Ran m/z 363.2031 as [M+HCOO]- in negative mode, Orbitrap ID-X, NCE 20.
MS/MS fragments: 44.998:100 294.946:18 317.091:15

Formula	C17H26N4O2
